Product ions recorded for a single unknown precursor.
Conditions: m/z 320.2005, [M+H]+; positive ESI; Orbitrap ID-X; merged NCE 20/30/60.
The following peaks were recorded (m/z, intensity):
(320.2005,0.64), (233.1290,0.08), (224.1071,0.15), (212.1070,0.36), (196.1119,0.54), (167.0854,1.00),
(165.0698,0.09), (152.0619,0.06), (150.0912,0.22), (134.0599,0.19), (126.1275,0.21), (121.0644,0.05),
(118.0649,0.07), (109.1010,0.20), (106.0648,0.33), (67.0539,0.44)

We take [M+H]+, so the intact neutral weighs 320.2005 - 1.0073 = 319.1932 Da.
There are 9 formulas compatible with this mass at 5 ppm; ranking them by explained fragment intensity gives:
C22H25NO -1.2 ppm, 98%
C12H23F2N7O 0.0 ppm, 90%
C15H22FN7 +3.6 ppm, 72%
Final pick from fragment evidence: C22H25NO, at -1.2 ppm, RDBE 11.
Interpretation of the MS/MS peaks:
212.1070 C14H14NO+, loss of C8H12
196.1119 C14H14N+, loss of C8H12O
167.0854 C13H11+, loss of C9H15NO
150.0912 C9H12NO+, loss of C13H14
134.0599 C8H8NO+, loss of C14H18
126.1275 C8H16N+, loss of C14H10O
109.1010 C8H13+, loss of C14H13NO
106.0648 C7H8N+, loss of C15H18O
67.0539 C5H7+, loss of C17H19NO
Bond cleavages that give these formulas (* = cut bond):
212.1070 *NC(=O)C(c1ccccc1)c1ccccc1
167.0854 *C(c1ccccc1)c1ccccc1
150.0912 *C(=O)NCCC1=CCCCC1
126.1275 *NCCC1=CCCCC1
Output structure O=C(NCCC1=CCCCC1)C(c1ccccc1)c1ccccc1, formula C22H25NO.
